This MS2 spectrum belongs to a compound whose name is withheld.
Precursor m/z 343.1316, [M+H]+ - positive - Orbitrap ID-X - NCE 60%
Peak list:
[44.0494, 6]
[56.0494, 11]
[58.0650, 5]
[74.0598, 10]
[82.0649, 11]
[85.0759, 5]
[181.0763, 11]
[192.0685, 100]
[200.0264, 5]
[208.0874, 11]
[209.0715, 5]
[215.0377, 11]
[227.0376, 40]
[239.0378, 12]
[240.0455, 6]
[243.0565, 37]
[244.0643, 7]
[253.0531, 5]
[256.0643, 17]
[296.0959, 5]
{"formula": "C18H19ClN4O", "groups": "aniline nitrogen, benzene ring, piperazine, aryl chloride", "smiles": "C[N+]1([O-])CCN(C2=Nc3cc(Cl)ccc3Nc3ccccc32)CC1", "name": "Clozapine N-oxide"}
